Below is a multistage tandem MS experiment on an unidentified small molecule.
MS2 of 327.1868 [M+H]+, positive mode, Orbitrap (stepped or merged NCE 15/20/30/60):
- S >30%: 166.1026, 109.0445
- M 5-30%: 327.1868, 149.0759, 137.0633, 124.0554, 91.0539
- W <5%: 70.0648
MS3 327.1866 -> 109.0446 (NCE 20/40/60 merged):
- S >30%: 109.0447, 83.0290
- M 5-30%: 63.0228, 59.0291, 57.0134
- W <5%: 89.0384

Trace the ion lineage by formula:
C20H24FN2O+ -(C13H18N2O)-> C7H6F+
Formula	C20H23FN2O
Smiles	O=C(NCCCc1ccccc1)NCC1(c2ccc(F)cc2)CC1
